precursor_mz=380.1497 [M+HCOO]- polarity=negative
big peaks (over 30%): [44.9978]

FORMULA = C16H22ClN5O
SMILES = Cc1ccc(CNC(=O)NCC(C)(C)C)c(-n2cc(Cl)cn2)n1
INSTRUMENT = Orbitrap ID-X
COLLISION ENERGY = NCE 15
